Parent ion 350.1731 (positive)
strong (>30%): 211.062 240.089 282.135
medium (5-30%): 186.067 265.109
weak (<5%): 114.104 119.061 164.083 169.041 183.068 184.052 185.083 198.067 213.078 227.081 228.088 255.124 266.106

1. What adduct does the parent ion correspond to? [M+H]+
2. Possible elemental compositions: C18H19N7O (+2.0 ppm), C9H26Cl2FN9 (-4.0 ppm), C23H21F2N (+4.6 ppm), C20H28ClNS (+7.8 ppm); 50 CHNOPSFCl formulas within 10 ppm
3. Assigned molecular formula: C18H19N7O
4. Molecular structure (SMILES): CC(CNc1nc2c(cnn2-c2ccccc2)c(=O)[nH]1)Cn1ccnc1
5. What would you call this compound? 6-{[3-(1H-imidazol-1-yl)-2-methylpropyl]amino}-1-phenyl-1H,4H,5H-pyrazolo[3,4-d]pyrimidin-4-one
6. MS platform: Bruker timsTOF Pro 2
7. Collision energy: 40 eV
8. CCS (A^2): 178.6
